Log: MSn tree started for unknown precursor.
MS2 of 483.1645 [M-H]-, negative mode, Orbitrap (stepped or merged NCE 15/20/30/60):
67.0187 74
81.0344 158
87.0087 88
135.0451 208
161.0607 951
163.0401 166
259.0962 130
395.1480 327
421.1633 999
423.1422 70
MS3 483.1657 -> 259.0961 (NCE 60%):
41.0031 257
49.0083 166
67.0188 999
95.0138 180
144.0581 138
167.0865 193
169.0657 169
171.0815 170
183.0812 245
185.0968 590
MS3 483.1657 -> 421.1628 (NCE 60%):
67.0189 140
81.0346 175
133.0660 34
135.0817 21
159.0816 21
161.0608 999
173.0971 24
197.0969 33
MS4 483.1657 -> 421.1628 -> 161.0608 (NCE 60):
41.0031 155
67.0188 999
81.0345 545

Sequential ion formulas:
C26H27O9- -(C11H12O5)-> C15H15O4-
C26H27O9- -(CH2O3)-> C25H25O6- -(C15H16O4)-> C10H9O2-
Question: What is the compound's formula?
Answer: C26H28O9
Question: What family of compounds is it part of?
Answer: Steroid lactones
Question: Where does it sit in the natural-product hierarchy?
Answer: Terpenoids; Triterpenoids
Question: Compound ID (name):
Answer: Limonin diosphenol
Question: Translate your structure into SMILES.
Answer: OC1=C2C(C)(C)OC3CC(=O)OCC23C2CCC3(C)C(c4ccoc4)OC(=O)C4OC43C2(C)C1=O
